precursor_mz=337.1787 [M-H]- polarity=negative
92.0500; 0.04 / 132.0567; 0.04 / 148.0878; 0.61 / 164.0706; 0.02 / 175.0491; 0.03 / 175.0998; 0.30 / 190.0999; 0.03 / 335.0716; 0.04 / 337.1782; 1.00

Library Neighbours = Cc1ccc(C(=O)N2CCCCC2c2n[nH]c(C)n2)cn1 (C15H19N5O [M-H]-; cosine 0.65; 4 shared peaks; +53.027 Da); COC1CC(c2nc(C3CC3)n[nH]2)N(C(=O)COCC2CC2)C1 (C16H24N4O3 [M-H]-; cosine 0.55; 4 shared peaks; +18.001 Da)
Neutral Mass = 338.1855
Formula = C18H22N6O
Fragments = 175.0998 C9H11N4-, 92.0500 C6H6N-
Smiles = CC(Cc1cccnc1)NC(=O)c1cc(C(C)(C)C)n2ncnc2n1
Name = 7-tert-butyl-N-[1-(pyridin-3-yl)propan-2-yl]-[1,2,4]triazolo[1,5-a]pyrimidine-5-carboxamide
Instrument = Bruker timsTOF Pro 2
Collision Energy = 20/40/60 eV combined
Ccs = 189.6
